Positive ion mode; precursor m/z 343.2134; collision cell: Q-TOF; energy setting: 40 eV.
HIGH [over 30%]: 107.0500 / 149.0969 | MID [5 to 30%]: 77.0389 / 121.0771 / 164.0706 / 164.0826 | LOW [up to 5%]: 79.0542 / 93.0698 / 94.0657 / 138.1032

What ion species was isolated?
[M+H]+
Deduce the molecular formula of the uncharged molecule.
C19H26N4O2
Structural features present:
urea; benzene ring; pyrazole
Structure, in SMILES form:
CC(C)Oc1cccc(CN(C)C(=O)NC2CCc3[nH]ncc3C2)c1
